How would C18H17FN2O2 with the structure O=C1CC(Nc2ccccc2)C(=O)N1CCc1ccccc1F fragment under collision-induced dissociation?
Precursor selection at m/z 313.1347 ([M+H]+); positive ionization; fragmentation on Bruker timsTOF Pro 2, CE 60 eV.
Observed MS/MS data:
66.047 6
77.039 43
91.054 4
92.049 7
93.058 100
103.054 44
104.053 10
118.065 5
120.081 13
123.061 12
128.050 5
146.060 5
Collision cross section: 165.4
